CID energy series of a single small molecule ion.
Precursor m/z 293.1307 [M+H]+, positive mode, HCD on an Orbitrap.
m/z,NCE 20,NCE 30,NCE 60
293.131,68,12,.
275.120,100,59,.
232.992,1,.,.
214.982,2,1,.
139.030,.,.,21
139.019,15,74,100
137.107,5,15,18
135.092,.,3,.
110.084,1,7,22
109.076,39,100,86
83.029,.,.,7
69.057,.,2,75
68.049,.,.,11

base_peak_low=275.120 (C15H16FN2O2+); base_peak_high=139.019 (C7H4FO2+)
- Assign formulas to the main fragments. 275.120 C15H16FN2O2+, 139.019 C7H4FO2+, 137.107 C8H13N2+, 110.084 C6H10N2+, 109.076 C6H9N2+
- What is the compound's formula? C15H17FN2O3
- Class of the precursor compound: Benzoic acids and derivatives
- Propose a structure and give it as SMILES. Cc1n[nH]c(C)c1CCCOc1cc(C(=O)O)ccc1F
- Molecule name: Acoramidis
